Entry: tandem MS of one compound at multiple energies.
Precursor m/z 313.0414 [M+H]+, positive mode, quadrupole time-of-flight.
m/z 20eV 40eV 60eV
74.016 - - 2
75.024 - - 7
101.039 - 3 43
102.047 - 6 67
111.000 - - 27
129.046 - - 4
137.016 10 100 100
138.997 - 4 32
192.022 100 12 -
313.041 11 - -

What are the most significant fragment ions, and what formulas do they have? 192.022 C10H7ClNO+, 138.997 C5H3N2OS+
Deduce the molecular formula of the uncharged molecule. C13H13ClN2O3S
Write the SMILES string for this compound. O=S1(=O)CCCN1Cc1ncc(-c2cccc(Cl)c2)o1
